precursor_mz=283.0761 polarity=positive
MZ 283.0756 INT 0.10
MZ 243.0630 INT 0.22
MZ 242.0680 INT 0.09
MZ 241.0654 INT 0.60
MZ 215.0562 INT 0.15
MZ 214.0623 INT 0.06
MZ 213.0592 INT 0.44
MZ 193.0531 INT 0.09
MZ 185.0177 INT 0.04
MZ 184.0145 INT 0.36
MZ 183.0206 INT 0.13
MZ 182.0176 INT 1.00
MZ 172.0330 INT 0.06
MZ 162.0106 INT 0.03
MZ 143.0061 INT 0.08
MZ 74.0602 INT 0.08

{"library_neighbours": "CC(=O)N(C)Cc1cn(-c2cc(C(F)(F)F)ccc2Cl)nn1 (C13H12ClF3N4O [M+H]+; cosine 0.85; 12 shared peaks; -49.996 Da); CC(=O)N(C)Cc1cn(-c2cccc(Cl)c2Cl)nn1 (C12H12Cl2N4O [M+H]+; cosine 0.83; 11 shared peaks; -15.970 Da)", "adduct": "[M+H]+", "formula": "C12H12ClFN4O", "neutral_losses": "C2H2O (ketene) to 241.0654", "name": "N-{[1-(4-chloro-2-fluorophenyl)-1H-1,2,3-triazol-4-yl]methyl}-N-methylacetamide", "smiles": "CC(=O)N(C)Cc1cn(-c2ccc(Cl)cc2F)nn1", "instrument": "Bruker timsTOF Pro 2", "collision_energy": "20 eV", "ccs": "159.8"}
